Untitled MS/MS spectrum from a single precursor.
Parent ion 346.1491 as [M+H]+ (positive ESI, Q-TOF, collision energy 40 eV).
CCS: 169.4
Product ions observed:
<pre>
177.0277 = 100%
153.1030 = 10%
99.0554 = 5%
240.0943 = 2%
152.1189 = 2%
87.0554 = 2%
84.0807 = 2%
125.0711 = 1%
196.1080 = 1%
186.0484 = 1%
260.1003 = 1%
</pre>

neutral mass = 345.1413
precursor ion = C14H19F3N5O2+
fragments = 177.0277 C6H4F3N2O+, 99.0554 C4H7N2O+
formula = C14H18F3N5O2
groups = amide, urea, piperidine, pyrazole, trifluoromethyl
smiles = Cn1cc(C(=O)N2CCCC(N3CCNC3=O)C2)c(C(F)(F)F)n1
